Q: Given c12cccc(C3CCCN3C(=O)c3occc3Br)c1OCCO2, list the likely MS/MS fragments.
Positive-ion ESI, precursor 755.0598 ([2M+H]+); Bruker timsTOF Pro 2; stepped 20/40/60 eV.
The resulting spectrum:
strong (> 30 %) at m/z 378.033.
medium (5–30 %) at m/z 172.924,241.980.
weak (≤ 5 %) at m/z 189.089.
